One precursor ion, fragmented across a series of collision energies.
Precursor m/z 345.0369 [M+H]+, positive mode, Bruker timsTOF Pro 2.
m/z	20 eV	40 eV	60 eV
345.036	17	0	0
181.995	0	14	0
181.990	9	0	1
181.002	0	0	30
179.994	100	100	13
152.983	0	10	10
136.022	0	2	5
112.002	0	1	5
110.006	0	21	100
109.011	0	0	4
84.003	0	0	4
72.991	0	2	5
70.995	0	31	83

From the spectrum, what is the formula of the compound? C16H12N2O3S2
Top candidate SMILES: O=C1COc2cccc(OCc3csc(-c4cccs4)n3)c2N1
Name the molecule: 5-{[2-(thiophen-2-yl)-1,3-thiazol-4-yl]methoxy}-3,4-dihydro-2H-1,4-benzoxazin-3-one
